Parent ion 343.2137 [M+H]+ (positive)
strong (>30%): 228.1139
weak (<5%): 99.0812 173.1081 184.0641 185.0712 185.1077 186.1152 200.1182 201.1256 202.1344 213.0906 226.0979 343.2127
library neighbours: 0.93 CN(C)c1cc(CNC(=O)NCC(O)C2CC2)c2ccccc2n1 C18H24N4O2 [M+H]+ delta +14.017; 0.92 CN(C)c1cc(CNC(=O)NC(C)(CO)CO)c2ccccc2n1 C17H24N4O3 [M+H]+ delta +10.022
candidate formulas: C19H26N4O2 (+2.5 ppm), C19H34OS2 (+3.8 ppm), C16H30N4O2S (-7.4 ppm), C16H27F5N2 (-8.8 ppm), C13H31ClN4O4 (+8.9 ppm); 33 CHNOPSFCl formulas within 10 ppm
formula: C19H26N4O2
rdbe: 9
smiles: CC(NC(=O)NCc1cc(N(C)C)nc2ccccc12)C1CCCO1
instrument: Bruker timsTOF Pro 2
collision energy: 40 eV
ccs: 186.7
